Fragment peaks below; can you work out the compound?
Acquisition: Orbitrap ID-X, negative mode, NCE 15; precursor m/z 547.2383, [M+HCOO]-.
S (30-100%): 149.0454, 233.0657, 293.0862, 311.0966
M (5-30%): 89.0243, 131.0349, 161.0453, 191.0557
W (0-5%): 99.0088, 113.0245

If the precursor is [M+HCOO]-, then M = 547.2383 - 44.9982 = 502.2401 Da.
Within 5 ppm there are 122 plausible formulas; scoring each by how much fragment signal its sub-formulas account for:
C21H30N10O5 +0.1 ppm, 100%
C25H39FO7S +0.1 ppm, 100%
C24H38O11 -2.6 ppm, 100%
Candidate C24H38O11 preferred (-2.6 ppm, RDBE 6); candidates such as C21H30N10O5 achieve the same coverage only with more heteroatom kinds.
MS2 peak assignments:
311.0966 C11H19O10-, loss of C14H20O3
293.0862 C11H17O9-, loss of C14H22O4
233.0657 C9H13O7-, loss of C16H26O6
191.0557 C7H11O6-, loss of C18H28O7
161.0453 C6H9O5-, loss of C19H30O8
149.0454 C5H9O5-, loss of C20H30O8
131.0349 C5H7O4-, loss of C20H32O9
89.0243 C3H5O3-, loss of C22H34O10
Each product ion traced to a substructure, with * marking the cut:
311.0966 *OC1OC(CO)C(O)C(O)C1OC1OCC(O)(CO)C1O
293.0862 *C1OC(CO)C(O)C(O)C1OC1OCC(O)(CO)C1O
191.0557 *C(O)C(*)OC1OCC(O)(CO)C1O
149.0454 *OC1OCC(O)(CO)C1O
Top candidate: Salvionoside B, C24H38O11, SMILES CC1=CC(=O)CC(C)(C)C1C=CC(C)OC1OC(CO)C(O)C(O)C1OC1OCC(O)(CO)C1O
Metabolite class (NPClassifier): Terpenoids > Apocarotenoids > Megastigmanes
